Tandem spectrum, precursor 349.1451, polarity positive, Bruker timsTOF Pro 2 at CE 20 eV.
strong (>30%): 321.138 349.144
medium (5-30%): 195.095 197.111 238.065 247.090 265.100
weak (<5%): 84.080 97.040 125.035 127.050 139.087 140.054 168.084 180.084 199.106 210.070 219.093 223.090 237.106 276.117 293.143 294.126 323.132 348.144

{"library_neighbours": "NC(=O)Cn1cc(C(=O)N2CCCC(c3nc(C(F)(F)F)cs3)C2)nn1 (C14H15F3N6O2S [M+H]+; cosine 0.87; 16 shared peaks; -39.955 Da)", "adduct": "[M+H]+", "formula": "C15H20N6O2S", "smiles": "Cc1nc(C2CCCN(C(=O)c3cn(CC(N)=O)nn3)C2)sc1C"}
